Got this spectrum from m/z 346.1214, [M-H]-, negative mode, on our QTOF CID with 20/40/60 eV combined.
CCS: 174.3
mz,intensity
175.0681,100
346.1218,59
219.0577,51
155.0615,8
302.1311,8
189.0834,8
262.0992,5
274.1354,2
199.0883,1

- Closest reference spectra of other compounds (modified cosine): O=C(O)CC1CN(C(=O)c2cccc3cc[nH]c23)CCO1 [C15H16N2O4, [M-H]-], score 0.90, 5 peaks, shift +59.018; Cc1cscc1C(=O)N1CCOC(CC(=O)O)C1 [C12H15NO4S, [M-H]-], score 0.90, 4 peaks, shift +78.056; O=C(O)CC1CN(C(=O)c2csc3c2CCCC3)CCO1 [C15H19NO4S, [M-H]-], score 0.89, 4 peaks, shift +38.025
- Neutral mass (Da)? 347.1281
- Which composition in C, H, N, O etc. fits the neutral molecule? C17H18FN3O4
- What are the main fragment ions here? 302.1311 C16H17FN3O2-, 175.0681 C10H8FN2-, 155.0615 C10H7N2-
- What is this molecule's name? 2-[4-(7-fluoro-2,3-dimethylquinoxaline-5-carbonyl)morpholin-2-yl]acetic acid
- Can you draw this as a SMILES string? Cc1nc2cc(F)cc(C(=O)N3CCOC(CC(=O)O)C3)c2nc1C
